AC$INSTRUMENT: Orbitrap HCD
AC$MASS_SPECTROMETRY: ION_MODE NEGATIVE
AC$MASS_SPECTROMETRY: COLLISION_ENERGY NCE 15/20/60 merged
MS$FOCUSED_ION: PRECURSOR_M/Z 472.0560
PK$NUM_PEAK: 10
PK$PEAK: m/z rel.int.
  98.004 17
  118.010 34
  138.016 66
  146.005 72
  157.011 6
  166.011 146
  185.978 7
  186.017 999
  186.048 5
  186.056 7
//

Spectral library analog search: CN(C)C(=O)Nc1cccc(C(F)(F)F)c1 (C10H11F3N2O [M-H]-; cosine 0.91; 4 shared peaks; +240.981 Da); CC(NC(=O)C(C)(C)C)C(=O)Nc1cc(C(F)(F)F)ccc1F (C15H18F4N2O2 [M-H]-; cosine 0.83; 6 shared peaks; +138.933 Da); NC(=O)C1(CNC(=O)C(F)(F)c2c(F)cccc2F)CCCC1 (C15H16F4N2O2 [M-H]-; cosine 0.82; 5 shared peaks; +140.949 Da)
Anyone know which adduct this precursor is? [M-H]-
Which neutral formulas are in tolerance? C20H13F6N3O2S (0.0 ppm), C11H20Cl2F3N7O4S (+1.3 ppm), C16H17Cl2N7O6 (+3.3 ppm); 206 CHNOPSFCl formulas within 5 ppm
Proposed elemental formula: C20H13F6N3O2S
Unsaturation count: 13
To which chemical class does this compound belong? Benzene and substituted derivatives / Benzoic acids and derivatives
Notes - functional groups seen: amide; nitrile; thioether; benzene ring; trifluoromethyl
Structure, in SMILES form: CC(C#N)(COc1cc(C#N)ccc1C(F)(F)F)NC(=O)c1ccc(SC(F)(F)F)cc1
Record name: Monepantel
